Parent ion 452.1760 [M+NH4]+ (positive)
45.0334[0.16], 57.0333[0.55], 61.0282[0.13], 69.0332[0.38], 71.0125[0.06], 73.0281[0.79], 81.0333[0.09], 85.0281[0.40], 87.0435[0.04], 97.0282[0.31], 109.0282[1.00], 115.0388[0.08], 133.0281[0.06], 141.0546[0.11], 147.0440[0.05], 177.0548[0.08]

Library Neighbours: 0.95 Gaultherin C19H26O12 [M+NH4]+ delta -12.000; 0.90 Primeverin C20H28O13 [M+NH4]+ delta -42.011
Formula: C18H26O12
Class: Organic oxygen compounds > Organooxygen compounds > Carbohydrates and carbohydrate conjugates
Name: 2-(4-Hydroxy-3-methoxyphenoxy)-6-[(3,4,5-trihydroxyoxan-2-yl)oxymethyl]oxane-3,4,5-triol
Smiles: COc1cc(OC2OC(COC3OCC(O)C(O)C3O)C(O)C(O)C2O)ccc1O
Reported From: Atractylodes lancea, Atractylodes japonica
Instrument: Orbitrap ID-X
Collision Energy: NCE 60
